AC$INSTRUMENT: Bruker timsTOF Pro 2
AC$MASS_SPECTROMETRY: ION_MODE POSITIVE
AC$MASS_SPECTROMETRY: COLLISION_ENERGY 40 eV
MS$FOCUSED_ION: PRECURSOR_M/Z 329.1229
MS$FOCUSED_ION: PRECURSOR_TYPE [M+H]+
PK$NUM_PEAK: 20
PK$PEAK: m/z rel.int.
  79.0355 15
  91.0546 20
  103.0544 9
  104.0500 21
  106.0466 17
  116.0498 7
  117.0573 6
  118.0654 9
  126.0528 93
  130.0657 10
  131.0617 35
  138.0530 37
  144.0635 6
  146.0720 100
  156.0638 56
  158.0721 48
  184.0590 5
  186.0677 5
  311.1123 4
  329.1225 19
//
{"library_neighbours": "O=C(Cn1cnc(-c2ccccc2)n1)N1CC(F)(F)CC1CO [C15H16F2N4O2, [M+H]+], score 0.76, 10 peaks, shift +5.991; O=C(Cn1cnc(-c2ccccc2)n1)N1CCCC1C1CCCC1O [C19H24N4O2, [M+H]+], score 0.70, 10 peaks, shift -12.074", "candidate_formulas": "C15H19F2N2O2P (+1.2 ppm), C14H15F3N4O2 (+2.8 ppm), C16H21FO4S (+3.6 ppm), C8H17F5N4O4 (-4.2 ppm); 59 CHNOPSFCl formulas within 10 ppm", "formula": "C14H15F3N4O2", "name": "2-(4-phenyl-1H-1,2,3-triazol-1-yl)-N-(3,3,3-trifluoro-2-hydroxy-2-methylpropyl)acetamide", "smiles": "CC(O)(CNC(=O)Cn1cc(-c2ccccc2)nn1)C(F)(F)F"}
